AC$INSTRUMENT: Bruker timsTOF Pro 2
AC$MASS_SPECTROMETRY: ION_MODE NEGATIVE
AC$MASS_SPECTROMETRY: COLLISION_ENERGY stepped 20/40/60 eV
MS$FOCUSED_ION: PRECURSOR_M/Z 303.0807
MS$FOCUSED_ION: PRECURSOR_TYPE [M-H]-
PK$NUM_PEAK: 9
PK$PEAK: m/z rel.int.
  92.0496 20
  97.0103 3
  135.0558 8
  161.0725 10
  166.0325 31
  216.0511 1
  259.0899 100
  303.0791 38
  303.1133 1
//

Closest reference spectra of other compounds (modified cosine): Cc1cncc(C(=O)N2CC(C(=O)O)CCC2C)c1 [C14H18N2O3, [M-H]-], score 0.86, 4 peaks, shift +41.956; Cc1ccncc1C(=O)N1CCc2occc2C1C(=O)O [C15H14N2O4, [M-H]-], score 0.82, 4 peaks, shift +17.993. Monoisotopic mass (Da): 304.0882. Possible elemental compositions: C15H16N2O3S (-0.6 ppm), C10H23Cl2N2O2P (+1.8 ppm), C12H15ClF2N4O (-7.5 ppm), C7H21ClN6OS2 (-8.9 ppm); 59 CHNOPSFCl formulas within 10 ppm. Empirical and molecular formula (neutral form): C15H16N2O3S. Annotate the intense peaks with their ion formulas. 259.0899 C14H15N2OS-, 166.0325 C8H8NOS-, 161.0725 C9H9N2O-, 135.0558 C7H7N2O-, 92.0496 C6H6N-. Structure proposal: Cc1ncc(C(=O)O)cc1C(=O)NC(C)Cc1ccsc1.
